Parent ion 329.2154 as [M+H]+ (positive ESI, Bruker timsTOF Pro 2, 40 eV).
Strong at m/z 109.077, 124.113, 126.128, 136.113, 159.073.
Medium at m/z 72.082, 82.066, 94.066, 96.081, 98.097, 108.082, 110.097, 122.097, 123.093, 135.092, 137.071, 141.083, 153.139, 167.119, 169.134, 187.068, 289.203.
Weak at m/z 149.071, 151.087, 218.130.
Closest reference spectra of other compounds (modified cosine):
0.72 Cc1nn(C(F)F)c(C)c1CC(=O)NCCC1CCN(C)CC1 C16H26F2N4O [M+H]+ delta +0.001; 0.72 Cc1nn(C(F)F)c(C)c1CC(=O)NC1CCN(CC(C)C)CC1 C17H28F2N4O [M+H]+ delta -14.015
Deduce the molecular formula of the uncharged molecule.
C16H26F2N4O
What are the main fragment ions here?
289.203 C16H25N4O+, 159.073 C7H9F2N2+, 153.139 C9H17N2+, 141.083 C7H10FN2+, 126.128 C8H16N+, 124.113 C8H14N+, 122.097 C8H12N+, 96.081 C6H10N+
Which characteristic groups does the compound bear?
amide, tertiary amine, piperidine, pyrazole
Best-matching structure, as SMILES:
O=C(Cc1c(C)nn(C(F)F)c1C)NCC1CCN(CC)CC1
